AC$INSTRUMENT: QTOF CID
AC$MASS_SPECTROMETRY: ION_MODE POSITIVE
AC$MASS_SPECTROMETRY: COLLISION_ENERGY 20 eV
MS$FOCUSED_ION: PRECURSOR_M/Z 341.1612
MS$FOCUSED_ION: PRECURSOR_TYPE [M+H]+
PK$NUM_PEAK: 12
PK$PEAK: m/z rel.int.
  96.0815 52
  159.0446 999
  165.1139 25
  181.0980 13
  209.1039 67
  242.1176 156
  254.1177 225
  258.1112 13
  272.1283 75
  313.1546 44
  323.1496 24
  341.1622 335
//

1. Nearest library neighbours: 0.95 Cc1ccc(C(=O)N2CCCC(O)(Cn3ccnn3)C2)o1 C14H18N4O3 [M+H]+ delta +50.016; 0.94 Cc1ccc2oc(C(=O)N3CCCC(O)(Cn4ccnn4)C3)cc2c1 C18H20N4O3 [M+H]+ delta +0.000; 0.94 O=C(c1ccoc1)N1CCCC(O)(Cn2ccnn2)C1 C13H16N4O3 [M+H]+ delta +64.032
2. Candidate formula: C18H20N4O3
3. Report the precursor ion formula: C18H21N4O3+
4. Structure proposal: Cc1c(C(=O)N2CCCC(O)(Cn3ccnn3)C2)oc2ccccc12
